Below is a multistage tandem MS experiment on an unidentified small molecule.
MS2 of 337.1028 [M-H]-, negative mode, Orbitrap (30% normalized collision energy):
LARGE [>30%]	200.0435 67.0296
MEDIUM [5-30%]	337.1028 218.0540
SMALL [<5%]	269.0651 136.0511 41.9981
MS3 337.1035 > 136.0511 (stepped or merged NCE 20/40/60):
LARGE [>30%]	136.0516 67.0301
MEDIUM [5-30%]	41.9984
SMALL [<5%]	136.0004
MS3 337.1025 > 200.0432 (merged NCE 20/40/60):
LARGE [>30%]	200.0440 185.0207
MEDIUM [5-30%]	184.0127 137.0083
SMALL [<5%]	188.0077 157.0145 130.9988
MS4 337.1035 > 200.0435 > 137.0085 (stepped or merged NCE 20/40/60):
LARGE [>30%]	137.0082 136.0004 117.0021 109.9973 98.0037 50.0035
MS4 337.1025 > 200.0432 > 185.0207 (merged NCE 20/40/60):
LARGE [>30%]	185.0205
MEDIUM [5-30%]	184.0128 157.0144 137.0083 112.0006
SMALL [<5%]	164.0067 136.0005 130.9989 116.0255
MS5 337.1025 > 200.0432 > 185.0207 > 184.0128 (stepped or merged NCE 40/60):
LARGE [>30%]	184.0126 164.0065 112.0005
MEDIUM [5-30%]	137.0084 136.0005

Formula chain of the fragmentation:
C14H12F3N6O- -(C8H6F3N3)-> C6H6N3O-
C14H12F3N6O- -(C6H7N3O)-> C8H5F3N3- -(CH3)-> C7H2F3N3- -(H)-> C7HF3N3-
1. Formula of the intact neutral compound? C14H13F3N6O
2. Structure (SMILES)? C(=O)(NCCn1cccn1)c1cnc2c(c1)c(C(F)(F)F)nn2C
